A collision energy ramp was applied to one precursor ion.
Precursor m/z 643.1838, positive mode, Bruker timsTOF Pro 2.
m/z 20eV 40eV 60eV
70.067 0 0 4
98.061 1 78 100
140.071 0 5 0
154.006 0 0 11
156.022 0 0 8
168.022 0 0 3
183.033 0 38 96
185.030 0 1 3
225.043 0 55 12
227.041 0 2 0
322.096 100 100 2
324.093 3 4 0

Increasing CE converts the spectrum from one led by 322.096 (C15H17ClN3O3+) to one led by 98.061 (C5H8NO+).
Adduct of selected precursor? [2M+H]+. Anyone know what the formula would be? C15H16ClN3O3. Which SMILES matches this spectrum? COc1c(Cl)cccc1-c1noc(CC2CCCC(=O)N2)n1.
